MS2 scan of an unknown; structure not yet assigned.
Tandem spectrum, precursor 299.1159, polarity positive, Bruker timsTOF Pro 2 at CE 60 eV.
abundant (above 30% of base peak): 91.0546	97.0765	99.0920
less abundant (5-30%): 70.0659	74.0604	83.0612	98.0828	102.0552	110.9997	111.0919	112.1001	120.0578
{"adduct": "[M+H]+", "formula": "C14H19ClN2O3", "smiles": "O=C(O)CN1CCN(CCOc2ccc(Cl)cc2)CC1"}
